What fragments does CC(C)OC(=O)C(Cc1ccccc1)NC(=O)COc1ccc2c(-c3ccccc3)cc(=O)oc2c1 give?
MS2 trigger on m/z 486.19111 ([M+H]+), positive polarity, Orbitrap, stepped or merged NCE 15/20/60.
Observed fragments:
high (> 30 %): [105.06978 [C8H9+] / 120.08069 [C8H10N+] / 132.08073 [C9H10N+] / 165.07000 / 398.13882 [C25H20NO4+] / 444.14410 [C26H22NO6+]]
mid (5–30 %): [91.05417 [C7H7+] / 103.05416 [C8H7+] / 117.05727 [C8H7N+] / 117.06972 [C9H9+] / 130.06510 [C9H8N+] / 193.06490 [C14H9O+] / 221.05983 [C15H9O2+] / 223.07559 [C15H11O2+] / 239.07029 [C15H11O3+] / 251.07020 [C16H11O3+]]
